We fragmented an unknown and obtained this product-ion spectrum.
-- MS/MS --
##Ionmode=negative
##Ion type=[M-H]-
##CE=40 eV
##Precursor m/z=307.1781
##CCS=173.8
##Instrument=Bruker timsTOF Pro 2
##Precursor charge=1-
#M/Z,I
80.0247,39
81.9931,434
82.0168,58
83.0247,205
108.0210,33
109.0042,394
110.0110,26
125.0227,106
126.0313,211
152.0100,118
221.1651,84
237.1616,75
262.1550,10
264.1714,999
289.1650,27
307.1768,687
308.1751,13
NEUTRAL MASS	308.1848
PRECURSOR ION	C15H23N4O3-
NEUTRAL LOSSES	CHNO (isocyanic acid) to 264.1714
FORMULA	C15H24N4O3
SMILES	CC(C)CC1CCCCCN1C(=O)c1[nH]c(=O)[nH]c(=O)c1N
